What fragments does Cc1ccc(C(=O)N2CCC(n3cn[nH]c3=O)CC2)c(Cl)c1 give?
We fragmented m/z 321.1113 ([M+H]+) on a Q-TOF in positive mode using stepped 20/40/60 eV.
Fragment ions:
153.011 <1.000>
125.016 <0.327>
321.112 <0.138>
89.040 <0.074>
99.001 <0.061>
90.047 <0.038>
Ion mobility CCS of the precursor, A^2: 171.2
